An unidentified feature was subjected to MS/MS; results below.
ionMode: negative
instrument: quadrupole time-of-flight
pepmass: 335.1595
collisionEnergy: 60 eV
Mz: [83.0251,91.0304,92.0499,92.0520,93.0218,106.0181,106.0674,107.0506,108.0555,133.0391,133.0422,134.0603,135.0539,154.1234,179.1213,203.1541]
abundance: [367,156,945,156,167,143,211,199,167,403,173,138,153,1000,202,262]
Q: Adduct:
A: [M-H]-
Q: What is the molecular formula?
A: C15H23F3N2O3
Q: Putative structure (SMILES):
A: C(=O)(O)C1CN(CC(=O)NCC2CCCCC2)CC1C(F)(F)F
